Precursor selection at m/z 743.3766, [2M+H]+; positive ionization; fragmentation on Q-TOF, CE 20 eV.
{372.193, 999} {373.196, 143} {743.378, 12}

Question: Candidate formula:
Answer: C20H25N3O4
Question: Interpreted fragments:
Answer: 372.193 C20H26N3O4+
